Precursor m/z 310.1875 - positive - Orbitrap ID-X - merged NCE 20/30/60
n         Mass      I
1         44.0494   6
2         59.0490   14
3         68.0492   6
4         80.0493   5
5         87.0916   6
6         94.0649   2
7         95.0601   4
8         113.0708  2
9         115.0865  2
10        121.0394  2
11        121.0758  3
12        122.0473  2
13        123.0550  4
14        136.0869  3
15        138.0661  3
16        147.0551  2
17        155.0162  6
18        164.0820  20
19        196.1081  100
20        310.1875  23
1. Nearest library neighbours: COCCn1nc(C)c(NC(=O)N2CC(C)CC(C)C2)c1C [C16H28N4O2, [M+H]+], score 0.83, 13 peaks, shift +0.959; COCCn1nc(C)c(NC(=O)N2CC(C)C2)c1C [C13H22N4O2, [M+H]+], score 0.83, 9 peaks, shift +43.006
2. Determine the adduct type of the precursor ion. [M+H]+
3. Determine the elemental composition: C14H23N5O3
4. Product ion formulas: 196.1081 C9H14N3O2+, 164.0820 C8H10N3O+, 59.0490 C3H7O+
5. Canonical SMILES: COCCn1nc(C)c(NC(=O)N2CCNC(=O)C2C)c1C
6. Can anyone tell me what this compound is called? N-[1-(2-methoxyethyl)-3,5-dimethyl-1H-pyrazol-4-yl]-2-methyl-3-oxopiperazine-1-carboxamide
